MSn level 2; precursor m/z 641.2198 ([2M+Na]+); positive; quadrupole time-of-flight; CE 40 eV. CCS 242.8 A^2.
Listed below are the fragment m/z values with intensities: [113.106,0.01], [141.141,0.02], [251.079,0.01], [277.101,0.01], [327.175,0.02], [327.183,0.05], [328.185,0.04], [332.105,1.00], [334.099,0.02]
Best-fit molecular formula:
C14H19N3O3S
Write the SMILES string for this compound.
C#CCNC(=O)NCCNS(=O)(=O)c1cc(C)ccc1C
Compound:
1-[2-(2,5-dimethylbenzenesulfonamido)ethyl]-3-(prop-2-yn-1-yl)urea
